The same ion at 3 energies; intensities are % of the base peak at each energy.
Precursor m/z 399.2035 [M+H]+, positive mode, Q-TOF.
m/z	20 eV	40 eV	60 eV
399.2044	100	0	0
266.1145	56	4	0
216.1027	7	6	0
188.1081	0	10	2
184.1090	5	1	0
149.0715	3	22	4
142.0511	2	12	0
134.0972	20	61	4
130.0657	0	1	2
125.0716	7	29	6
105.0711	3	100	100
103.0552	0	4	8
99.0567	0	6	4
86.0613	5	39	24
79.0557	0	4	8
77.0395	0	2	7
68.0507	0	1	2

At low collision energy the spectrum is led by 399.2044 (C21H27N4O4+); at high energy, 105.0711 (C8H9+) takes over.
fragments	266.1145 C12H16N3O4+; 149.0715 C8H9N2O+; 142.0511 C6H8NO3+; 134.0972 C9H12N+; 125.0716 C6H9N2O+; 105.0711 C8H9+; 86.0613 C4H8NO+
formula	C21H26N4O4
smiles	CCc1nnc(C2CC(O)CN2C(=O)C2CC(=O)N(CCc3ccccc3)C2)o1
